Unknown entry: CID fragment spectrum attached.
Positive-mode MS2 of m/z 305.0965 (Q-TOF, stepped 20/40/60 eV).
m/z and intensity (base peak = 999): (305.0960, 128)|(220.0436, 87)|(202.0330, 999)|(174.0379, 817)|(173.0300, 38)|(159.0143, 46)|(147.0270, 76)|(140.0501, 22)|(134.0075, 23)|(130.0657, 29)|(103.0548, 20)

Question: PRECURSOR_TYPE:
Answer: [M+H]+
Question: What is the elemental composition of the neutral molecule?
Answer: C15H16N2O3S
Question: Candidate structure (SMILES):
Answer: Cc1csc(-c2cccc(C(=O)NCCCC(=O)O)c2)n1
